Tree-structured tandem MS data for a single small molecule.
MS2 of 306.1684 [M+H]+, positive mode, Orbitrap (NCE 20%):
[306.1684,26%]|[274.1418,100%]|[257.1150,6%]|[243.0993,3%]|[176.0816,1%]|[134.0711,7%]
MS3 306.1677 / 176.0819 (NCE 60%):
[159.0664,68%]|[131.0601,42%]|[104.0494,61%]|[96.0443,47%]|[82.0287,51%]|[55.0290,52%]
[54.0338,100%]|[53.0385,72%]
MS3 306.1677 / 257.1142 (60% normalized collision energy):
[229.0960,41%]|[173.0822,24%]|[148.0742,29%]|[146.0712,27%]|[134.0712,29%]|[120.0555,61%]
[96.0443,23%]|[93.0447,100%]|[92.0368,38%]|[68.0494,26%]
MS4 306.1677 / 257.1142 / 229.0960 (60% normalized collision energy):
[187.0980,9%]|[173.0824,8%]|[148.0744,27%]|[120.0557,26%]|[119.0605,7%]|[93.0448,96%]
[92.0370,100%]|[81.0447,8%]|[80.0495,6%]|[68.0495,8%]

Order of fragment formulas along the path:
C13H20N7O2+, minus C4H10N4O gives C9H10N3O+
C13H20N7O2+, minus CH7NO gives C12H13N6O+, minus CH2N gives C11H11N5O+
- Neutral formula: C13H19N7O2
- Elucidated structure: c12nc(COC)nn1CC(NC(=O)Nc1cnn(C)c1)CC2
